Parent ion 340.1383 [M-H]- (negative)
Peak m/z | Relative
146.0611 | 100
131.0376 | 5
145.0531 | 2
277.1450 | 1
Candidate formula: C20H23NO2S
Write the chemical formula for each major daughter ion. 146.0611 C9H8NO-, 131.0376 C8H5NO-
Resolved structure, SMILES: Cc1c(CS(C)=O)cccc1NC(=O)C1CCCc2ccccc21
Instrument: Bruker timsTOF Pro 2
Which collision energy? 40 eV
Collision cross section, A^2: 187.7
